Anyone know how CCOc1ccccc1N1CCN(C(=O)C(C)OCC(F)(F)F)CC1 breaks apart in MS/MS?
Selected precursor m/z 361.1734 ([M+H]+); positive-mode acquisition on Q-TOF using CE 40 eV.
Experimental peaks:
m/z;int;Ion
318.1314;42;C15H19F3NO3+
224.0897;73;C9H13F3NO2+
207.1496;25;C12H19N2O+
204.1257;45;C12H16N2O+
164.1072;47;C10H14NO+
136.0760;29;C8H10NO+
127.0369;100;C4H6F3O+
98.0602;25;C5H8NO+
